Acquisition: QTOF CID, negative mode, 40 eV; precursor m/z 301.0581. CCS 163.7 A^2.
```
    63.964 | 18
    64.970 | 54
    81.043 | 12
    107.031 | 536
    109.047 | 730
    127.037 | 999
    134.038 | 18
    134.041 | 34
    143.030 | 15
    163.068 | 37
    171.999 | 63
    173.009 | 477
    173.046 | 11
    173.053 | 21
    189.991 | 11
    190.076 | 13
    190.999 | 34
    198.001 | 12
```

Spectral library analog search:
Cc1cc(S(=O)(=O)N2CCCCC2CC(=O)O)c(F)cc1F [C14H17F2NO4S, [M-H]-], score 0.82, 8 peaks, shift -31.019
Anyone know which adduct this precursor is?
[M-H]-
Computed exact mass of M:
302.0649
Formulas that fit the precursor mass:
C9H6F4N8 (+0.7 ppm), C11H12F2N4O2S (+1.6 ppm), C10H11FN4O6 (-2.9 ppm), C12H14O9 (+5.3 ppm); 58 CHNOPSFCl formulas within 10 ppm
Deduce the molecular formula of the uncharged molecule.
C11H12F2N4O2S
Give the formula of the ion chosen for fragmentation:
C11H11F2N4O2S-
Putative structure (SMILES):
c1nnc(CNS(=O)(=O)c2cc(C)c(F)cc2F)n1C
